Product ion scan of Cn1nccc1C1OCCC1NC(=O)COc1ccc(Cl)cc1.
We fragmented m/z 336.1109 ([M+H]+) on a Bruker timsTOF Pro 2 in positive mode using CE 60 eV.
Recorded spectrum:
{"mz_values": [75.023, 77.039, 83.061, 95.024, 95.061, 109.040, 109.076, 111.000, 111.056, 113.016, 121.077, 122.048, 123.055, 133.077, 134.073, 138.067, 139.075, 141.011, 148.088, 151.087], "intensity_values": [9, 12, 38, 8, 43, 11, 10, 100, 10, 14, 10, 7, 7, 7, 8, 30, 20, 9, 7, 28]}
CCS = 180.1
